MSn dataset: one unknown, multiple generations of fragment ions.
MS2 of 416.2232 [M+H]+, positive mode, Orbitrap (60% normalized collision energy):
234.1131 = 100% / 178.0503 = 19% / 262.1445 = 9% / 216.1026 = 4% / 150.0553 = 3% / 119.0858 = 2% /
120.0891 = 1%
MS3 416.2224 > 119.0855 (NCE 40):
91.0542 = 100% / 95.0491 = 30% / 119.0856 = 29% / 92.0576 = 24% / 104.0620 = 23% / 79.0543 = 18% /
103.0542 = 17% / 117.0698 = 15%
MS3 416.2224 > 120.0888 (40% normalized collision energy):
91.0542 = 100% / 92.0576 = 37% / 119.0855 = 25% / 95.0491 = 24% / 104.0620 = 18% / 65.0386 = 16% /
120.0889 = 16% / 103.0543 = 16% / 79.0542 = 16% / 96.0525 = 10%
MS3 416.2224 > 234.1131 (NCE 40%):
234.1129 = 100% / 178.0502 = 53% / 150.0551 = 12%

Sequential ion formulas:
C27H30NO3+ -(C18H19NO3)-> C9H11+
C27H30NO3+ -(C14H14)-> C13H16NO3+
Formula: C27H29NO3
Class: Phenylquinolines
Name: ITD-1
Smiles: CCOC(=O)C1=C(C)NC2=C(C(=O)CC(C)(C)C2)C1c1ccc(-c2ccccc2)cc1
